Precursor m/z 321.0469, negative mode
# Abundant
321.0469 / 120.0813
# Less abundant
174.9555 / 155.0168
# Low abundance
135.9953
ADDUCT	[M-H]-
FORMULA	C15H15ClN2O2S
FRAGMENTS	155.0168 C7H7O2S-; 135.9953 C7H3ClN-; 120.0813 C8H10N-
RDBE	9
SMILES	CN=C(NS(=O)(=O)c1ccc(C)cc1)c1ccc(Cl)cc1
INSTRUMENT	Orbitrap ID-X
COLLISION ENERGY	20% (normalized)
